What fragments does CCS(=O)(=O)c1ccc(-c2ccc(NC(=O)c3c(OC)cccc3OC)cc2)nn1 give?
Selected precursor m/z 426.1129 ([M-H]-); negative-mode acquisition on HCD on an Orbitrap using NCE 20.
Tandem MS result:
| m/z | rel. int. | ion |
|---|---|---|
| 137.0600 | 3 |  |
| 224.0822 | 13 |  |
| 260.0379 | 6 |  |
| 288.0444 | 17 | C13H10N3O3S- |
| 306.0540 | 2 |  |
| 426.1132 | 100 | C21H20N3O5S- |
